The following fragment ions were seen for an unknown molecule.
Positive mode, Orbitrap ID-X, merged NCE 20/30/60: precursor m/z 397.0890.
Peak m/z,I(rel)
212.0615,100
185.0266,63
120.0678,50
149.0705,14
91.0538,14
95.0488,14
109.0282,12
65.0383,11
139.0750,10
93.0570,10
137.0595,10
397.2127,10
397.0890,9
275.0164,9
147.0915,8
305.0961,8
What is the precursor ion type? [M+H]+
Write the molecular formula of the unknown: C17H20N2O5S2
SMILES: CCOc1ccc(S(=O)(=O)Nc2cccc(N3CCCS3(=O)=O)c2)cc1
